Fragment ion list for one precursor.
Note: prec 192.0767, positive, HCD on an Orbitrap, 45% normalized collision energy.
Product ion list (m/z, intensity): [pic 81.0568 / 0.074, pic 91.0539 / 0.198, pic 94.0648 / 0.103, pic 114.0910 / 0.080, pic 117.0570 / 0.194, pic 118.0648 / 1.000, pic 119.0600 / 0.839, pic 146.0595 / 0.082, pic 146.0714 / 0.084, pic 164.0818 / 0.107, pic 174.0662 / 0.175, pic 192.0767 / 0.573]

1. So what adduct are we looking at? [M+H]+
2. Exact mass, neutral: 191.0695
3. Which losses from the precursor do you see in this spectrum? H2O (water) to 174.0662, CO (carbon monoxide) to 164.0818, CH2O2 (formic acid (or H2O + CO)) to 146.0714
4. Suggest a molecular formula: C9H9N3O2
5. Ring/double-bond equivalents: 7
6. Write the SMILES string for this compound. Cn1ccc(-c2cc(C(=O)O)[nH]n2)c1
